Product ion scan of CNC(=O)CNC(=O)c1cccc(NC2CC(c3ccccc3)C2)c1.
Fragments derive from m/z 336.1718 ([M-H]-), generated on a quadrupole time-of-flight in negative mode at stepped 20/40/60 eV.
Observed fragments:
- 30-100%: 232.1089 [C12H14N3O2-] / 336.1720 [C20H22N3O2-]
- 5-30%: 113.0344 [C4H5N2O2-] / 113.0389 [C9H5-] / 118.0649 [C8H8N-] / 157.0755 [C10H9N2-] / 175.0883 [C10H11N2O-]
- 0-5%: 141.0455 [C9H5N2-] / 155.0622 [C10H7N2-] / 305.1310 [C19H17N2O2-]
CCS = 198.9
